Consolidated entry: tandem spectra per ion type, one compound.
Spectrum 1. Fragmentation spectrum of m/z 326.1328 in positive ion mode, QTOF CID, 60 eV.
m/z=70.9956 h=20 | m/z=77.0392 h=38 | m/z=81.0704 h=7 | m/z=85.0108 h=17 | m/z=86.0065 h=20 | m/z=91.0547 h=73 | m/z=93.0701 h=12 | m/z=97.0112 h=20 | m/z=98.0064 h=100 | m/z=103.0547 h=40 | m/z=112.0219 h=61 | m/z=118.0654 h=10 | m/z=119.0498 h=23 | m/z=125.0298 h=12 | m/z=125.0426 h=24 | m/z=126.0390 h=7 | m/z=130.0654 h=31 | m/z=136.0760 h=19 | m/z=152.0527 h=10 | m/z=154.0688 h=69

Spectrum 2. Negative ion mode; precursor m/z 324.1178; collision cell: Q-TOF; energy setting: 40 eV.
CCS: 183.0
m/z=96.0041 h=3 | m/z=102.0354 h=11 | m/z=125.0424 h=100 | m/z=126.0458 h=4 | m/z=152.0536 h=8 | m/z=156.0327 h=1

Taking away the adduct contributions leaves 325.1255 from 326.1328 as [M+H]+, 325.1251 from 324.1178 as [M-H]-.
Formula: C18H19N3OS
Fragments: from the [M-H]- precursor, 152.0536 C8H10NS-, 102.0354 C7H4N-, 96.0041 C5H4S-
Smiles: CC(NC(=O)c1scnc1C1CCCC1)c1ccc(C#N)cc1
Name: N-[1-(4-cyanophenyl)ethyl]-4-cyclopentyl-1,3-thiazole-5-carboxamide
